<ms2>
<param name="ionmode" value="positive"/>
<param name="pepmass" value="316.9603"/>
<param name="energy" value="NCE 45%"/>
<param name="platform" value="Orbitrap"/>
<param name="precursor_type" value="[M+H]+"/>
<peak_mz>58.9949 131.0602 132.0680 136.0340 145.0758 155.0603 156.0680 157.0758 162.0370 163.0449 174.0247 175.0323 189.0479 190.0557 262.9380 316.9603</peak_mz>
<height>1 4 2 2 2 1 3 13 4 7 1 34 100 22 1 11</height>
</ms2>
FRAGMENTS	190.0557 C10H10N2S+, 189.0479 C10H9N2S+, 175.0323 C9H7N2S+
NEUTRAL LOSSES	I (an iodine radical) to 190.0557, HI (hydrogen iodide) to 189.0479
FORMULA	C10H9IN2S
RDBE	7
GROUPS	thiophene, pyrimidine
SMILES	Cc1sc(C)c(-c2ccncn2)c1I
